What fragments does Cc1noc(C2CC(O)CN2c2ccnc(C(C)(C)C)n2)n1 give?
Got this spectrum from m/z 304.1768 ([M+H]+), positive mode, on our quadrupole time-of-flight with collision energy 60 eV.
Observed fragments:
95.061 60 C5H7N2+
108.069 27 C6H8N2+
121.077 46 C7H9N2+
135.092 31 C8H11N2+
136.100 39 C8H12N2+
146.072 24 C8H8N3+
160.088 25 C9H10N3+
161.094 29
162.103 37 C9H12N3+
176.119 100 C10H14N3+
186.104 28 C11H12N3+
204.113 33 C11H14N3O+
Ion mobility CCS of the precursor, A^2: 171.7
